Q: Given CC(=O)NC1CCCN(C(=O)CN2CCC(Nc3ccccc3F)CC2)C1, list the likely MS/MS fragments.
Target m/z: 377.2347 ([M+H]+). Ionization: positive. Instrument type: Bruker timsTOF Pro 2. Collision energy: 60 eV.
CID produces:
<5% at m/z 82.065 / 99.092 / 109.045 / 112.056 / 113.108 / 117.070 / 124.056.
5-30% at m/z 70.065 / 84.081 / 98.097 / 124.077 / 126.092 / 135.048 / 136.056 / 144.081 / 148.056 / 149.064 / 155.118.
>30% at m/z 96.081 / 164.088.
Collision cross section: 196.5
